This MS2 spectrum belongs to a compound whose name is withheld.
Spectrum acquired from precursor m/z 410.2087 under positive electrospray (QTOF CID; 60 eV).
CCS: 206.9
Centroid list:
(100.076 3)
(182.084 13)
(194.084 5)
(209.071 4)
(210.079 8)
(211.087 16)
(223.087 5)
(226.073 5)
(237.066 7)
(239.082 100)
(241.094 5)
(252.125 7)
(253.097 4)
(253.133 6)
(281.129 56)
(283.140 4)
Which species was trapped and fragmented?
[M+H]+
Exact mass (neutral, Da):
409.2002
Dominant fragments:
281.129 C17H17N2O2+; 239.082 C14H11N2O2+; 211.087 C13H11N2O+
Assign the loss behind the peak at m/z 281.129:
C6H11NO2
Which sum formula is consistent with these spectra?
C23H27N3O4
RDB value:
12
Output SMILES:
CCCn1c(-c2ccc(OCC(=O)N3CCOCC3)c(OC)c2)nc2ccccc21
